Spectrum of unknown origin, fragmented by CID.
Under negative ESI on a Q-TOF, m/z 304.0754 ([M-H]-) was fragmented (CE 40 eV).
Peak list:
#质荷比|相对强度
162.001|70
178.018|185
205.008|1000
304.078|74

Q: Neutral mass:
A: 305.0834
Q: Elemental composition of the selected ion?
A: C14H14N3O3S-
Q: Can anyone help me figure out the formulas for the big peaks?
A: 205.008 C9H5N2O2S-; 162.001 C8H4NOS-
Q: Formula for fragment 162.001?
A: C8H4NOS-
Q: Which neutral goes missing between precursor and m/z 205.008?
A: C5H9NO
Q: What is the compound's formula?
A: C14H15N3O3S
Q: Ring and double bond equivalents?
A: 9
Q: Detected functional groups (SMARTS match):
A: amide, lactam, methoxy, benzene ring, thiazole
Q: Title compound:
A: N-(5-methoxy-2-methyl-1,3-benzothiazol-6-yl)-5-oxopyrrolidine-2-carboxamide
Q: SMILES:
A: c1(C)nc2cc(OC)c(NC(=O)C3CCC(=O)N3)cc2s1
